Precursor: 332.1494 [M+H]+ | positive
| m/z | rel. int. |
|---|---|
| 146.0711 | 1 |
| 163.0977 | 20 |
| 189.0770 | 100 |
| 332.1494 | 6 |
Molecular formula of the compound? C19H17N5O. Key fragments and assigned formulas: 189.0770 C9H9N4O+, 163.0977 C8H11N4+. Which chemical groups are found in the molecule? urea, benzene ring, pyridine. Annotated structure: O=C(NCCc1nnc2ccccn12)Nc1cccc2ccccc12. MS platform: Orbitrap ID-X. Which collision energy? NCE 20.
